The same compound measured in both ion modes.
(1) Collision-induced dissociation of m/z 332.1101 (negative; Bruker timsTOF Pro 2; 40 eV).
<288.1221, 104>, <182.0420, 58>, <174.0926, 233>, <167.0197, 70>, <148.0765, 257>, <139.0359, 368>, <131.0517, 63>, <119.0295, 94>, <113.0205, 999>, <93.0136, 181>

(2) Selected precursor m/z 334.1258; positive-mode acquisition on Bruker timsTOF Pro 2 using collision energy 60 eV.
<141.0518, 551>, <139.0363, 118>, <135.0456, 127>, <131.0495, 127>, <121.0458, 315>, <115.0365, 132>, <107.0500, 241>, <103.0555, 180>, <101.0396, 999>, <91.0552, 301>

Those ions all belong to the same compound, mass 333.1174 from 332.1101 as [M-H]-, 333.1185 from 334.1258 as [M+H]+.
1. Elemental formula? C18H17F2NO3
2. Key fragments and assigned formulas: from the [M+H]+ precursor, 141.0518 C8H7F2+; 139.0363 C8H5F2+; 131.0495 C9H7O+; 115.0365 C6H5F2+
3. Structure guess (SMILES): N(C(=O)CCc1ccc(C(=O)O)cc1)C(C)c1ccc(F)c(F)c1
4. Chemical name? 4-(2-{[1-(3,4-difluorophenyl)ethyl]carbamoyl}ethyl)benzoic acid
